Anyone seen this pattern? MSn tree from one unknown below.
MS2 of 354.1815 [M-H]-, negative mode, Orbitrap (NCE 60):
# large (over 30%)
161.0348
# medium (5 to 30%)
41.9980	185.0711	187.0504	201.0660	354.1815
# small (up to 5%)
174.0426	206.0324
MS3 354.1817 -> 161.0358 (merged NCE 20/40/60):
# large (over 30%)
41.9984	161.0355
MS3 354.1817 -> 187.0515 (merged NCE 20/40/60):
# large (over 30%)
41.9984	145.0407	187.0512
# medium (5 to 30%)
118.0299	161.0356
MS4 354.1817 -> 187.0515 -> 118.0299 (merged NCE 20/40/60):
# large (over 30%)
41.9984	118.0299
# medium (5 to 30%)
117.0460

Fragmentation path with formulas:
C20H24N3O3- -(C12H19NO)-> C8H5N2O2-
C20H24N3O3- -(C10H17NO)-> C10H7N2O2-
{"formula": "C20H25N3O3", "smiles": "O=C(CCCn1c(=O)[nH]c2ccccc2c1=O)NCCC1=CCCCC1"}
